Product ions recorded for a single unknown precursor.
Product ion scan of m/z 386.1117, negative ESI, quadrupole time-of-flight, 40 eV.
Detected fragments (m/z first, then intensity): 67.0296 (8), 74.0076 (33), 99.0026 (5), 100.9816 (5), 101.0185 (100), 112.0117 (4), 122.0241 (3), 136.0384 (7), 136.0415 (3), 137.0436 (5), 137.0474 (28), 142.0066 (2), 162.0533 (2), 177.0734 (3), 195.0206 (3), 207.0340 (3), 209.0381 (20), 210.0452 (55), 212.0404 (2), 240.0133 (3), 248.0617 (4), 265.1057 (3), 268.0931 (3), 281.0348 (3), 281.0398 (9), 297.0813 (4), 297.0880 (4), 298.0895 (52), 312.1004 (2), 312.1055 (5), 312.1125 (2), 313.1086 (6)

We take [M-H]-, so the intact neutral weighs 386.1117 + 1.0073 = 387.1190 Da.
Formula: C18H21N5OS2, +0.6 ppm, RDBE 11 (one of 126 candidates at 10 ppm).
Major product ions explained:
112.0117 C4H4N2S-, loss of C14H16N3OS
101.0185 C3H5N2S-, loss of C15H15N3OS
99.0026 C3H3N2S-, loss of C15H17N3OS
67.0296 C3H3N2-, loss of C15H17N3OS2
Note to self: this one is Cc1cccc(Cc2sc(NC(=O)N(C)Cc3nnc(C)s3)nc2C)c1, C18H21N5OS2.
